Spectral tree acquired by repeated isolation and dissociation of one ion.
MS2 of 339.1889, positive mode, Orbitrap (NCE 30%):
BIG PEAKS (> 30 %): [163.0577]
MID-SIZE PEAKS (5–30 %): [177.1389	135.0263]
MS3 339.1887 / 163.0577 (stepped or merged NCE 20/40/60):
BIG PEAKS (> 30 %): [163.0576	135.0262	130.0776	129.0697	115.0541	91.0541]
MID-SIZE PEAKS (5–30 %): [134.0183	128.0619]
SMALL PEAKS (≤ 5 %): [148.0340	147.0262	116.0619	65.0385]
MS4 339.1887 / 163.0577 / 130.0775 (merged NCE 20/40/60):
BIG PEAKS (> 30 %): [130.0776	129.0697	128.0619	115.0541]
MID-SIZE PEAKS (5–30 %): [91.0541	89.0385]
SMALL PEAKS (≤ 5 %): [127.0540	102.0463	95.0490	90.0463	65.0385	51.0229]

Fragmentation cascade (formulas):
C21H27N2S+, minus C11H16N2 gives C10H11S+, minus HS gives C10H10+
1. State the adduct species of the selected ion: [M+H]+
2. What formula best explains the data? C21H26N2S
3. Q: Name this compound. 1-benzyl-4-(2,3,4,5-tetrahydro-1-benzothiepin-5-yl)piperazine
4. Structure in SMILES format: c1ccc(CN2CCN(C3CCCSc4ccccc43)CC2)cc1
